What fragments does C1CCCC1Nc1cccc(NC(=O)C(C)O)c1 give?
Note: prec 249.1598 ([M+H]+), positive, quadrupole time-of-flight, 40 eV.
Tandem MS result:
strong (>30%): 135.0922 [C8H11N2+] 109.0767 [C6H9N2+] 118.0656 [C8H8N+]
medium (5-30%): 92.0500 [C6H6N+] 163.0874 [C9H11N2O+] 91.0546 93.0577 [C6H7N+] 117.0577 [C8H7N+]
weak (<5%): 108.0688 [C6H8N2+] 108.0811 [C7H10N+] 181.0978 [C9H13N2O2+] 107.0607 [C6H7N2+]
